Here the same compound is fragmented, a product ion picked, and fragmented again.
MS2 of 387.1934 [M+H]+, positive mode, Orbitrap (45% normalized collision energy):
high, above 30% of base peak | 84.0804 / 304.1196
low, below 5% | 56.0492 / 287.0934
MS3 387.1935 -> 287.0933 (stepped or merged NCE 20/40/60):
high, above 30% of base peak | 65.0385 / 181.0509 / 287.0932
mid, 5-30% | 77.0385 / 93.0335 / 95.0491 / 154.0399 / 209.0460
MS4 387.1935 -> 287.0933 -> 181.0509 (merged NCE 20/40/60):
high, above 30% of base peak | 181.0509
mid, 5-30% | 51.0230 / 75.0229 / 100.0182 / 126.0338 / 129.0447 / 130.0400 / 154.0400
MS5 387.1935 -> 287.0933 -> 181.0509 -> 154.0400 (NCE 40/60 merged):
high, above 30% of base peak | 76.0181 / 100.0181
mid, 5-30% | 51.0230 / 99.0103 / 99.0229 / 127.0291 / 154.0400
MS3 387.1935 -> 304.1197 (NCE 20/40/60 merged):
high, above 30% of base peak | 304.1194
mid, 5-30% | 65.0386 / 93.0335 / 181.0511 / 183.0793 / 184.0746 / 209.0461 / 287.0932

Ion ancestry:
C22H23N6O+ -(C5H12N2)-> C17H11N4O+ -(C7H6O)-> C10H5N4+ -(CHN)-> C9H4N3+
C22H23N6O+ -(C5H9N)-> C17H14N5O+
- Molecular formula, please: C22H22N6O
- Compound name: Btk inhibitor 1
- Structure, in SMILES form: Nc1ncnc2c1c(-c1ccc(Oc3ccccc3)cc1)nn2C1CCCNC1
